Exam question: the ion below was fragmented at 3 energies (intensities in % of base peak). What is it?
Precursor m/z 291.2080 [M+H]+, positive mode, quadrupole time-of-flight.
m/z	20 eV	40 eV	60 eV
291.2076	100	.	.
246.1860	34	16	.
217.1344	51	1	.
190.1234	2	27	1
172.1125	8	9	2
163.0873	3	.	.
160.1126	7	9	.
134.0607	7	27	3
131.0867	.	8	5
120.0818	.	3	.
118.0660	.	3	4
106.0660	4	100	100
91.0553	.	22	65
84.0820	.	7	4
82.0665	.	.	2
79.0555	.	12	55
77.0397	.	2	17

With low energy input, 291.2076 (C17H27N2O2+) is the prominent product ion; with high energy input, 106.0660 (C7H8N+) is.
fragments	246.1860 C16H24NO+, 217.1344 C13H17N2O+, 190.1234 C12H16NO+, 134.0607 C8H8NO+, 106.0660 C7H8N+, 91.0553 C7H7+, 79.0555 C6H7+, 77.0397 C6H5+
formula	C17H26N2O2
smiles	CC(C)COC1CCN(C(C(N)=O)c2ccccc2)CC1
